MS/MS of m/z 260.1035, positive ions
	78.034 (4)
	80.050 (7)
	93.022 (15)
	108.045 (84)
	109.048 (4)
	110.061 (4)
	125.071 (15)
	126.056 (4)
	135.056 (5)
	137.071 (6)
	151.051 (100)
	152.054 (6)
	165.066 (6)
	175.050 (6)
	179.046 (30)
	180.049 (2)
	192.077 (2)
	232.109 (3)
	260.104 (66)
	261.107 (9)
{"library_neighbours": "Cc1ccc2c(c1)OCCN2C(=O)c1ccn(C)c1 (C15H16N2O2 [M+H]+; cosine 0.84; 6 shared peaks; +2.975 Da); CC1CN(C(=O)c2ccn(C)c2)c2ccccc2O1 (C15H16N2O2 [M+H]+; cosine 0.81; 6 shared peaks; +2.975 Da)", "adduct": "[M+H]+", "neutral_mass": "259.0957", "candidate_formulas": "C13H13N3O3 (+2.1 ppm), C11H15F2N3S (+2.9 ppm), C11H18NO4P (-4.3 ppm); 21 CHNOPSFCl formulas within 10 ppm", "formula": "C13H13N3O3", "precursor_ion": "C13H14N3O3+", "fragments": "151.051 C7H7N2O2+, 125.071 C6H9N2O+, 108.045 C6H6NO+", "smiles": "COc1ccnc(NC(=O)c2cc(C3CC3)no2)c1", "instrument": "Bruker timsTOF Pro 2", "collision_energy": "stepped 20/40/60 eV", "ccs": "161.4"}
